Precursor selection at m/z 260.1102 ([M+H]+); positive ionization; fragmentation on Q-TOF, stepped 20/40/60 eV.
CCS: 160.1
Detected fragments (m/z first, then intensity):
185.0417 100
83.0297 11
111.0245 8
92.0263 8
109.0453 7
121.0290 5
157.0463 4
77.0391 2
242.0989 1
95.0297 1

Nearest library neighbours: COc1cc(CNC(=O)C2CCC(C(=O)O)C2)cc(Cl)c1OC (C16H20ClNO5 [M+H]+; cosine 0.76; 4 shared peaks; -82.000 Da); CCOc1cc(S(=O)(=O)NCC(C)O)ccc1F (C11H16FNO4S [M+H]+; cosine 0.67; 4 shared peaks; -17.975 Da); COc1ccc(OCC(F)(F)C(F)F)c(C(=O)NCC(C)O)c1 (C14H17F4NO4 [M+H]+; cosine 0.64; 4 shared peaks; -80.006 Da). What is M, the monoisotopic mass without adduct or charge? 259.1020. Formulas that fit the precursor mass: C9H16F3NO4 (-0.8 ppm), C12H15F2NO3 (+3.6 ppm), C10H17F4NS (+4.4 ppm); 14 CHNOPSFCl formulas within 10 ppm. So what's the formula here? C12H15F2NO3. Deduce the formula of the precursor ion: C12H16F2NO3+. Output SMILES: CC(O)CNC(=O)c1ccc(OCC(F)F)cc1. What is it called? 4-(2,2-difluoroethoxy)-N-[(2S)-2-hydroxypropyl]benzamide.
